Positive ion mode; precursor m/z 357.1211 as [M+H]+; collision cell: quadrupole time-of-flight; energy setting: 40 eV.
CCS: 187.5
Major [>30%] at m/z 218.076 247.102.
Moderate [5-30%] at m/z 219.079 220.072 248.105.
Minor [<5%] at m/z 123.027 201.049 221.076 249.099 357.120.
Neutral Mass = 356.1129
Precursor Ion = C18H21N4S2+
Formula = C18H20N4S2
Groups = tertiary amine; aniline nitrogen; thiophene; pyrimidine
Smiles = Nc1nc(CN2CCc3sccc3C2)nc2sc3c(c12)CCCC3
